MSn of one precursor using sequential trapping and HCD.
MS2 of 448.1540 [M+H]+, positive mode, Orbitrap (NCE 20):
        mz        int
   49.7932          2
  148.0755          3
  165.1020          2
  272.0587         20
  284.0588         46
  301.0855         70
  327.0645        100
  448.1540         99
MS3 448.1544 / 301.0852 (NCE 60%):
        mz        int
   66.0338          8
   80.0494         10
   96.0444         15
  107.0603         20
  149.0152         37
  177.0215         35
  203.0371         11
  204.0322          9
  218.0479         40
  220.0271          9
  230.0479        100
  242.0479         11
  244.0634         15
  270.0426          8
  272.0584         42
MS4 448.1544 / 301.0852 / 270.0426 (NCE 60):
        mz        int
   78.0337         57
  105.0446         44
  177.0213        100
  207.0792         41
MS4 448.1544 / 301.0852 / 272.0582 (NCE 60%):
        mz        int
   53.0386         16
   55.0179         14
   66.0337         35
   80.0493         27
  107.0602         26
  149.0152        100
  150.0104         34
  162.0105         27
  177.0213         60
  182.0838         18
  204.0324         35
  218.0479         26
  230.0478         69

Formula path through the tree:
C24H23ClN5O2+, minus C9H9NO gives C15H14ClN4O+, minus CH5N gives C14H9ClN3O+
C24H23ClN5O2+, minus C9H9NO gives C15H14ClN4O+, minus CH3N gives C14H11ClN3O+
What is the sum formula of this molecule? C24H22ClN5O2
Resolved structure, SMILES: CCc1ccc(NC(=O)N2CCc3nc4cc(-c5ccccc5Cl)[nH]n4c(=O)c3C2)cc1
